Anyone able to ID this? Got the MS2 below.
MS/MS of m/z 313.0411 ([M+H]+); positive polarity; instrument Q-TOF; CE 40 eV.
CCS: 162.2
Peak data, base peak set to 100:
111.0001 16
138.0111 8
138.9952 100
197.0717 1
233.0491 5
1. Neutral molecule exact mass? 312.0335
2. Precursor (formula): C13H14ClN2O3S+
3. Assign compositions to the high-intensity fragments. 233.0491 C12H10ClN2O+; 111.0001 C6H4Cl+
4. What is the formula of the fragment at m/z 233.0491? C12H10ClN2O+
5. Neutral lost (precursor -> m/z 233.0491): CH4O2S
6. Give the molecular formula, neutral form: C13H13ClN2O3S
7. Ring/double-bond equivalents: 8
8. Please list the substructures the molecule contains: benzene ring, aryl chloride
9. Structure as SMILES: CS(=O)(=O)C1(c2noc(-c3ccccc3Cl)n2)CCC1
10. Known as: 5-(2-chlorophenyl)-3-(1-methanesulfonylcyclobutyl)-1,2,4-oxadiazole
